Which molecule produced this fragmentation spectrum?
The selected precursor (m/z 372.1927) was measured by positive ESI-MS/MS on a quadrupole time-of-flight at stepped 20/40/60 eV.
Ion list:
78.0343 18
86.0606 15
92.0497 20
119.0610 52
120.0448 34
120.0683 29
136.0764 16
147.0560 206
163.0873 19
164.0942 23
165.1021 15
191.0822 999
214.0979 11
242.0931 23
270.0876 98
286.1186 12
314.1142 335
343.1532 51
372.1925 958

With [M+H]+ as the ion type, we get M = 372.1927 - 1.0073 = 371.1854.
Exam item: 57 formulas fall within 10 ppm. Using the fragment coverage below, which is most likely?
C13H25N9O2S +0.6 ppm, 98%
C20H25N3O4 +2.5 ppm, 100%
C16H29F3NO3P +4.6 ppm, 88%
C15H26ClN7O2 +4.8 ppm, 98%
C14H26N7O3P +5.3 ppm, 98%
Parsimony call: C20H25N3O4 (+2.5 ppm, RDBE 10) beats C13H25N9O2S, which covers the fragments equally but needs more heteroatom kinds.
Observed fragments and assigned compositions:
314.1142 C16H16N3O4+, loss of C4H10
270.0876 C14H12N3O3+, loss of C6H14O
191.0822 C10H11N2O2+, loss of C10H15NO2
147.0560 C8H7N2O+, loss of C12H19NO3
119.0610 C7H7N2+, loss of C13H19NO4
Give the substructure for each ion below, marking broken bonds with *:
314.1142 *Oc1ccc(O*)c(NC(=O)c2ccc(N3CCOCC3)nc2)c1
191.0822 *C(=O)c1ccc(N2CCOCC2)nc1
Verdict: N-(2,5-diethoxyphenyl)-6-(morpholin-4-yl)pyridine-3-carboxamide, formula C20H25N3O4, SMILES CCOc1ccc(OCC)c(NC(=O)c2ccc(N3CCOCC3)nc2)c1.
